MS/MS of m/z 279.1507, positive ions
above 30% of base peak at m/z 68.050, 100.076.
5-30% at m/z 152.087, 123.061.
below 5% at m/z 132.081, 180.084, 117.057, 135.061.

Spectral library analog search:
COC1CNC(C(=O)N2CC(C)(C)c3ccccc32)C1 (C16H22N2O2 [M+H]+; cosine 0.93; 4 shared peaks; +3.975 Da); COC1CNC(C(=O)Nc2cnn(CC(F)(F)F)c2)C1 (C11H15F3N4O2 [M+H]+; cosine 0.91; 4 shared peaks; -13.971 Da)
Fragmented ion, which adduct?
[M+H]+
Identify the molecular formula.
C15H19FN2O2
Double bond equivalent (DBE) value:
7
Can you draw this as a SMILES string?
COC1CNC(C(=O)N2CCc3cc(F)ccc3C2)C1
Structure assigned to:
6-fluoro-2-[(2R,4S)-4-methoxypyrrolidine-2-carbonyl]-1,2,3,4-tetrahydroisoquinoline
MS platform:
Bruker timsTOF Pro 2
Energy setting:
40 eV
CCS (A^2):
165.7
